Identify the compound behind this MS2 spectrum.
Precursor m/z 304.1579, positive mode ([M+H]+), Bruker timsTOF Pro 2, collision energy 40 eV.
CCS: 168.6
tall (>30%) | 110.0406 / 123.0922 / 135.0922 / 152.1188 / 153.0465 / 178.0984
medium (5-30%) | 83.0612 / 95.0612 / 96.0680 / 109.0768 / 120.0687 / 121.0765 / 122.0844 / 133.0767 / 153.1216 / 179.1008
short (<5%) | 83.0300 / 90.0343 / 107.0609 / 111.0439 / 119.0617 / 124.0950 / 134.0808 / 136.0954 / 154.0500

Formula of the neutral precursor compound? C15H18FN5O
Please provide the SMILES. C1(c2nccn2C)CCN(C(=O)NCc2ncccc2F)C1
